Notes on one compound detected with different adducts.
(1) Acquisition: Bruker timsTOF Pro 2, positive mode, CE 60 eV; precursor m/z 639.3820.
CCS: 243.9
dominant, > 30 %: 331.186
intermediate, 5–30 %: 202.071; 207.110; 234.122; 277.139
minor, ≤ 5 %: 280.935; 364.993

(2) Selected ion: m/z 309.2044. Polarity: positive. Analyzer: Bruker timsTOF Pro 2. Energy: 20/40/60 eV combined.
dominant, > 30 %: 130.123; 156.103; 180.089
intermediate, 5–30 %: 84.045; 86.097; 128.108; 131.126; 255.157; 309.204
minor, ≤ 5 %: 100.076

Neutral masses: 308.1964 from 639.3820 as [2M+Na]+, 308.1971 from 309.2044 as [M+H]+.
Question: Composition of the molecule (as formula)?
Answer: C14H24N6O2
Question: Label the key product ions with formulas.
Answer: from the [M+H]+ precursor, 180.089 C7H10N5O+; 156.103 C8H14NO2+; 130.123 C7H16NO+; 128.108 C7H14NO+; 84.045 C4H6NO+
Question: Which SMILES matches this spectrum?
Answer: C1CC1Cn1nnnc1CNC(=O)N1CCCOC(CC)C1
